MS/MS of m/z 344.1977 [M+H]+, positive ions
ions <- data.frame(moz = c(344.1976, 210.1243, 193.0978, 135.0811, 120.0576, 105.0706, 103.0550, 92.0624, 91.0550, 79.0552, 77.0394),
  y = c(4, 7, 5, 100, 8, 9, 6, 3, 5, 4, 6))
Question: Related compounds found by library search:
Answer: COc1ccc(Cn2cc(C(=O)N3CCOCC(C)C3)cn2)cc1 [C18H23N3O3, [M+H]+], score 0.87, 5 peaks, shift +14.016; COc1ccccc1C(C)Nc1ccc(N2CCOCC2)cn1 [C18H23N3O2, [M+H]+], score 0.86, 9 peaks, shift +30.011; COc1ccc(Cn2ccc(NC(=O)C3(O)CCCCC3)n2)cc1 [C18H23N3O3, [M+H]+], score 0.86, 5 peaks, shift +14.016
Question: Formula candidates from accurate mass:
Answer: C19H25N3O3 (+2.4 ppm), C9H26FN9O2S (-2.9 ppm), C14H31F2N3S2 (-6.8 ppm); 39 CHNOPSFCl formulas within 10 ppm
Question: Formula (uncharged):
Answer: C19H25N3O3
Question: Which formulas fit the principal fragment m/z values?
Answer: 210.1243 C10H16N3O2+; 193.0978 C10H13N2O2+; 135.0811 C9H11O+; 120.0576 C6H6N3+; 105.0706 C8H9+; 103.0550 C8H7+; 91.0550 C7H7+; 77.0394 C6H5+
Question: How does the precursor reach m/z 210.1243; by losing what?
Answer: C9H10O
Question: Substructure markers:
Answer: 91.0550 = benzyl/tropylium; 77.0394 = phenyl
Question: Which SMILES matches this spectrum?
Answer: COc1cc(CNC(=O)c2c(C)nc(C(C)(C)C)[nH]c2=O)ccc1C
Question: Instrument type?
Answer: Bruker timsTOF Pro 2
Question: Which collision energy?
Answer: stepped 20/40/60 eV
Question: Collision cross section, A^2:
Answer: 195.0
